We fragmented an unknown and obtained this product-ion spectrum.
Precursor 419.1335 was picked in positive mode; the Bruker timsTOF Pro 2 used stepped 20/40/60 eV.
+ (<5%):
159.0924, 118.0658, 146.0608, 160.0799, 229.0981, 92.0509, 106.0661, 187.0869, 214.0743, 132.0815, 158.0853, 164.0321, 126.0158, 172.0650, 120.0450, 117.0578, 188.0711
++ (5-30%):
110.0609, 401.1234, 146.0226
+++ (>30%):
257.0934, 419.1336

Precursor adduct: [M+H]+
Formula: C20H17F3N4O3
Proposed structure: Cc1noc(C)c1CC(=O)Nc1cccc(C(=O)Nc2cc(C(F)(F)F)ccn2)c1
Q: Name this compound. 3-[2-(3,5-dimethyl-1,2-oxazol-4-yl)acetamido]-N-[4-(trifluoromethyl)pyridin-2-yl]benzamide
